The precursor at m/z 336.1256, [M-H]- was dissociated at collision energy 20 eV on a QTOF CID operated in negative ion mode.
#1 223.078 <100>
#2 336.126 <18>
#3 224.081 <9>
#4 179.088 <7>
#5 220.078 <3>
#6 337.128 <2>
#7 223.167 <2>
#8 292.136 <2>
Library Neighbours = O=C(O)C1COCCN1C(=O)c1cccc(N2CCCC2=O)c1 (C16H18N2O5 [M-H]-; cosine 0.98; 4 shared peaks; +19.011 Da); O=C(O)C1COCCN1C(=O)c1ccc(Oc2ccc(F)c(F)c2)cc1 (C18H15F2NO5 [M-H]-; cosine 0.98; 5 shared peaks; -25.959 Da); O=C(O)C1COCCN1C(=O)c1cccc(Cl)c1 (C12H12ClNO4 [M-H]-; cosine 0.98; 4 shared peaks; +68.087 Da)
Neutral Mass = 337.1326
Candidate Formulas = C17H20FNO5 (+1.0 ppm), C15H22F3NO2S (+1.6 ppm), C14H21F2NO6 (-2.4 ppm), C10H23ClF3N5S (+4.1 ppm), C17H21ClFN3O (-8.4 ppm); 56 CHNOPSFCl formulas within 10 ppm
Formula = C17H20FNO5
Smiles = O=C(O)C1COCCN1C(=O)c1ccc(F)c(COCC2CC2)c1
